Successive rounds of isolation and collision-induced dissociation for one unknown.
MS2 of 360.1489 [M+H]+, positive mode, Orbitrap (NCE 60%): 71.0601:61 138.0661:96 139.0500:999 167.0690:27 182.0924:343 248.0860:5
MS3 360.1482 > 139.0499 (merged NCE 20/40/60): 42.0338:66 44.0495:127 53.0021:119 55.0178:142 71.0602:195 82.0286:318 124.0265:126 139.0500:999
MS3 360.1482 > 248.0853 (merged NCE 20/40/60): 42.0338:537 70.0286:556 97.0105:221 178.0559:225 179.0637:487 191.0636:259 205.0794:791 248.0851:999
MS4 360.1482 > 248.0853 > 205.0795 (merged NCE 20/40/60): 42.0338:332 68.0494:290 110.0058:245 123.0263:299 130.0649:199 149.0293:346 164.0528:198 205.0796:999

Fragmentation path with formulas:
C17H22N5O2S+ -(C11H15N3S)-> C6H7N2O2+
C17H22N5O2S+ -(C5H8N2O)-> C12H14N3OS+ -(CHNO)-> C11H13N2S+
Which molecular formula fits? C17H21N5O2S. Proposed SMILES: COc1nn(C)cc1C(=O)NCCn1nc(C)c(-c2cccs2)c1C.
